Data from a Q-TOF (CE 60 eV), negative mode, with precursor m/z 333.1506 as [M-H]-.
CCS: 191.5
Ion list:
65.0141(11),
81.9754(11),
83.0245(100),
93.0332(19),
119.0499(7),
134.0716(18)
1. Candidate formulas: C17H25F3OS (+0.2 ppm), C15H22N6OS (+0.9 ppm), C14H24ClFN4O2 (+2.1 ppm), C15H19FN6O2 (+7.6 ppm); 43 CHNOPSFCl formulas within 10 ppm
2. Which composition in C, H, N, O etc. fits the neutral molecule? C15H22N6OS
3. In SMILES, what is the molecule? C1Cc2nc(C(C)C)nn2CC1NCc1csc(NC(C)=O)n1
